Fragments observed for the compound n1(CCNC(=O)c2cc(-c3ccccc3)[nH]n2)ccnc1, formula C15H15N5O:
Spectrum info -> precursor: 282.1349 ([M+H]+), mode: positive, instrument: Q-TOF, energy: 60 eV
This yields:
strong (>30%): 115.054 170.072 [C10H8N3+] 116.050 77.038 [C6H5+]
medium (5-30%): 171.056 [C10H7N2O+] 89.038 143.061 [C9H7N2+] 91.054 104.049 118.064
weak (<5%): 142.053 [C9H6N2+] 153.045 [C10H5N2+]
CCS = 171.7
